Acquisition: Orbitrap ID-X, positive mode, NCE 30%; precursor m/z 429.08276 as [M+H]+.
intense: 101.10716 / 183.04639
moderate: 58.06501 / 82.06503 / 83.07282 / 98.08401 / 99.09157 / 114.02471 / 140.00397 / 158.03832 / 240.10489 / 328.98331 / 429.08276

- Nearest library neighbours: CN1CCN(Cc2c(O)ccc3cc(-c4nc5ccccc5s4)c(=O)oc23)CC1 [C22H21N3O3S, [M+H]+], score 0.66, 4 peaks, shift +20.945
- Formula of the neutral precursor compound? C17H21ClN4O3S2
- Based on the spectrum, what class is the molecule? Benzene and substituted derivatives / Benzenesulfonamides
- Resolved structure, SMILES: Cc1c(Cl)cccc1S(=O)(=O)Nc1nc(CC(=O)N2CCN(C)CC2)cs1
